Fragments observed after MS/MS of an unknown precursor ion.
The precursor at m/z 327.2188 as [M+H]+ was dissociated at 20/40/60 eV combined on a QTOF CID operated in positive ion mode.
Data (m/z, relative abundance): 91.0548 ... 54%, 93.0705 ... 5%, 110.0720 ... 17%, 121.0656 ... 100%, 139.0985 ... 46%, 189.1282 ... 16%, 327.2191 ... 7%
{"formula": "C19H26N4O", "smiles": "COc1ccccc1C(NCc1nnc2n1CCC2)C1CCCC1"}
